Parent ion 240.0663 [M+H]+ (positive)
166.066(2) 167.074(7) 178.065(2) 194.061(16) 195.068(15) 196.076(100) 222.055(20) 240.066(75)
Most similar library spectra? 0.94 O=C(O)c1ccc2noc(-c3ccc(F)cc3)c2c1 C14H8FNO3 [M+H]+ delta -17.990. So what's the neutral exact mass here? 239.0582. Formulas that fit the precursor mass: C7H15ClN3O2P (-0.1 ppm), C11H10FNO4 (-1.5 ppm), C14H9NO3 (+3.3 ppm), C6H14ClN5OS (-7.3 ppm), C9H9F4NO2 (+8.7 ppm); 18 CHNOPSFCl formulas within 10 ppm. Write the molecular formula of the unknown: C14H9NO3. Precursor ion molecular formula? C14H10NO3+. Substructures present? carboxylic acid; benzene ring. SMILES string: O=C(O)c1ccc2noc(-c3ccccc3)c2c1. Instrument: Bruker timsTOF Pro 2. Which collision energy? 20 eV. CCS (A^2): 151.5.
